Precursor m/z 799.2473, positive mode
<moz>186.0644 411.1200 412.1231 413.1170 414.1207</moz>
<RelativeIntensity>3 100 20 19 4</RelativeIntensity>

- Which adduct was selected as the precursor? [2M+Na]+
- Neutral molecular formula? C19H21ClN4O3
- Annotated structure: CCC(CNC(=O)c1cc(Cn2cc(C)cn2)on1)Oc1ccccc1Cl
- Which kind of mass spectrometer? Bruker timsTOF Pro 2
- Energy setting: 40 eV
- CCS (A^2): 263.3
